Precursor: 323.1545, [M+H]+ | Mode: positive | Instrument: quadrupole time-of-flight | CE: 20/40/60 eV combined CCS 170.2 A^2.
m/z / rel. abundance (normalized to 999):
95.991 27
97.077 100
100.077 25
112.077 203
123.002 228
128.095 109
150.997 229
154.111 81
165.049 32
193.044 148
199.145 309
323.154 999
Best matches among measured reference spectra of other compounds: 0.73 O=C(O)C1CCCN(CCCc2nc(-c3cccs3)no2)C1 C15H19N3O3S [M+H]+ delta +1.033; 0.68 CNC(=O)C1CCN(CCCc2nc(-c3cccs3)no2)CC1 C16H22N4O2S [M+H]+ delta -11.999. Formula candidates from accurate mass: C15H22N4O2S (+2.7 ppm), C14H27ClN2O2S (-3.0 ppm), C19H24ClFO (-8.5 ppm); 39 CHNOPSFCl formulas within 10 ppm. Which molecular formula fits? C15H22N4O2S. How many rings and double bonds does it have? 7. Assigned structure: OCCN1CCN(CCCc2nc(-c3cccs3)no2)CC1.
